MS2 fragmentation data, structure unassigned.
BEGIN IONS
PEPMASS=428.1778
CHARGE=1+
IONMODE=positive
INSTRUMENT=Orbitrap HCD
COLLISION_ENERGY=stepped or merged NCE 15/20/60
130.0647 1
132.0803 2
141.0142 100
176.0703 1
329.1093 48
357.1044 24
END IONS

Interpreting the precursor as [M+H]+ gives M = 428.1778 - 1.0073, i.e. 427.1705 Da.
Accurate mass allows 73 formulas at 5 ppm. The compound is C23H23F2N3O3 (-0.5 ppm, 13 rings plus double bonds).
Fragments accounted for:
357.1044 C19H15F2N2O3+, loss of pyrrolidine (C4H9N)
329.1093 C18H15F2N2O2+, loss of C5H9NO
141.0142 C7H3F2O+, loss of C16H21N3O2
Fragment-to-structure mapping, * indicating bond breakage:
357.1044 *C(=O)C1Cc2ccc(NC(C)=O)cc2CN1C(=O)c1c(F)cccc1F
329.1093 *C1Cc2ccc(NC(C)=O)cc2CN1C(=O)c1c(F)cccc1F
141.0142 *C(=O)c1c(F)cccc1F
Name: N-[2-(2,6-DIFLUOROBENZOYL)-3-(PYRROLIDINE-1-CARBONYL)-1,2,3,4-TETRAHYDROISOQUINOLIN-7-YL]ACETAMIDE; Formula: C23H23F2N3O3; SMILES: O=C(c1c(F)cccc1F)N1Cc2cc(NC(C)=O)ccc2CC1C(=O)N1CCCC1
